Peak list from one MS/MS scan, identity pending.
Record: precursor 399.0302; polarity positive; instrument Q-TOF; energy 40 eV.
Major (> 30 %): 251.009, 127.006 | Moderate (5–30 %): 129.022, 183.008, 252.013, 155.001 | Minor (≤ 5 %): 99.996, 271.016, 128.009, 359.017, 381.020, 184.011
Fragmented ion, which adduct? [M+H]+
State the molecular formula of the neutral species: C16H10ClF3N4OS
Compound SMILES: c1(-c2ccccc2C(F)(F)F)csc(NC(=O)c2nc(C)ncc2Cl)n1
Which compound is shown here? 5-chloro-2-methyl-N-{4-[2-(trifluoromethyl)phenyl]-1,3-thiazol-2-yl}pyrimidine-4-carboxamide
